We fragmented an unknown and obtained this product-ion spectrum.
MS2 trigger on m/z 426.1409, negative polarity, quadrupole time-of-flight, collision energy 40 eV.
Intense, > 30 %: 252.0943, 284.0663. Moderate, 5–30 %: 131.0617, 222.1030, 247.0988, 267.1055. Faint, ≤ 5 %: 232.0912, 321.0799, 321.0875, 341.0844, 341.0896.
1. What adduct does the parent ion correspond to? [M-H]-
2. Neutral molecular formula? C21H22FN5O2S
3. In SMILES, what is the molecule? c1(C)ccc(-n2c(SCC(=O)NC(=O)NC(C)C)nnc2-c2ccccc2F)cc1
